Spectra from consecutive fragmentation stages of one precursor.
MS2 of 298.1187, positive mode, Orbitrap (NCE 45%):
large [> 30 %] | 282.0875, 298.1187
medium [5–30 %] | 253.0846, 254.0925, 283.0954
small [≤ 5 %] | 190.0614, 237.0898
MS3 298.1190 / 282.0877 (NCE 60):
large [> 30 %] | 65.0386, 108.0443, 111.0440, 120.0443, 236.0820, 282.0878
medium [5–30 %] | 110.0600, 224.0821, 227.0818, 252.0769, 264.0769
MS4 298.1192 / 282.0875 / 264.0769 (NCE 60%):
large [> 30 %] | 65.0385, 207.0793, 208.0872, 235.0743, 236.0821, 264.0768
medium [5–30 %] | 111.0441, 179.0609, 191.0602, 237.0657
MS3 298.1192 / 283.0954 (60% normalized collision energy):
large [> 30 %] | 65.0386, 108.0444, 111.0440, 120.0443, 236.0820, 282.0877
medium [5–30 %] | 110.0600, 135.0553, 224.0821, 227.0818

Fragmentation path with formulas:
C16H16N3O3+, minus CH4 gives C15H12N3O3+, minus H2O gives C15H10N3O2+
C16H16N3O3+, minus CH3 gives C15H13N3O3+
1. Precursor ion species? [M+H]+
2. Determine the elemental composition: C16H15N3O3
3. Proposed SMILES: COc1cc2ncnc(Nc3ccc(O)cc3)c2cc1OC
4. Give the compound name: JANEX-1
